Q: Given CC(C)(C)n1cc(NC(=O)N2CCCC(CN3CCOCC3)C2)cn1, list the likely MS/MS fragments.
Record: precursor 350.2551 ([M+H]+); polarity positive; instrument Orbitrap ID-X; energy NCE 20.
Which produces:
Ion m/z:
350.2553; 185.1651; 166.0977; 211.1445; 110.0349; 294.1929; 263.1868
abundance:
100; 25; 17; 5; 4; 3; 2
annotation:
C18H32N5O2+; C10H21N2O+; C8H12N3O+; C11H19N2O2+; C4H4N3O+; C14H24N5O2+; C14H23N4O+
